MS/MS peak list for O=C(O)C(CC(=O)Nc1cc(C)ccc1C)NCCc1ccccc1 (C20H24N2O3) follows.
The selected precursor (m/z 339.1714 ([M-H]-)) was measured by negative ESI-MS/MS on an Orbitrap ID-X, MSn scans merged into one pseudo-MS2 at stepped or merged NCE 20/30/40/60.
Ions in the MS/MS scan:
41.0031:3 C2HO-|41.9984:5 CNO-|71.0138:5 C3H3O2-
120.0819:23 C8H10N-|132.0819:4 C9H10N-|146.0612:5 C9H8NO-
156.0818:33 C11H10N-|158.0613:12 C10H8NO-|174.0923:100 C11H12NO-
218.0814:20 C12H12NO3-|279.1499:10 C18H19N2O-|339.1703:25 C20H23N2O3-
